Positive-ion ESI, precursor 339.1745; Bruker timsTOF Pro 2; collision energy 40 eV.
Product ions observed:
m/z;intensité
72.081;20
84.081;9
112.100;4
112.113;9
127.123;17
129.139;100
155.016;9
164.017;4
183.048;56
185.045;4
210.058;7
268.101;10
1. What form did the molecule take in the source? [M+H]+
2. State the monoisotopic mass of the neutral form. 338.1664
3. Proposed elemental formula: C17H26N2O3S
4. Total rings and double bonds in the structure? 6
5. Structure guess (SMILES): C(C(=O)N1C(C)CN(C)CC1C)c1cccc(S(=O)(=O)CC)c1
